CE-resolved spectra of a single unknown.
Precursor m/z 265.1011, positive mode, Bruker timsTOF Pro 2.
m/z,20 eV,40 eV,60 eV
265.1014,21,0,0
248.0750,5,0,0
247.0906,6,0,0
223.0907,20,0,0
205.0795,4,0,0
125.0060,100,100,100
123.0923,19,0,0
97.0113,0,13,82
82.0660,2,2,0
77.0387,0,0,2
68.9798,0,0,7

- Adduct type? [M+H]+
- Identify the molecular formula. C13H16N2O2S
- SMILES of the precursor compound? Cc1cscc1C(=O)N1C2CCC1CC(=O)NC2
